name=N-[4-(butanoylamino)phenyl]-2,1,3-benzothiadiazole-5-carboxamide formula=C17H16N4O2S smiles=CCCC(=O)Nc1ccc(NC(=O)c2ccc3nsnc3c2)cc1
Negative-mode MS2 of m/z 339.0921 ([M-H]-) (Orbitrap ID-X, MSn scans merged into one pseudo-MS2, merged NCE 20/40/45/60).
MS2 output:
41.998:0.04 = CNO-,50.003:0.03 = C3N-,52.019:0.02 = C3H2N-,56.980:0.06,57.976:0.07,91.030:0.10,104.038:0.02 = C6H4N2-,105.046:0.15 = C6H5N2-,107.991:0.03,108.986:0.05,133.041:0.51 = C7H5N2O-,135.002:0.28 = C6H3N2S-,153.013:0.13,203.082:1.00 = C11H11N2O2-,339.092:0.50 = C17H15N4O2S-
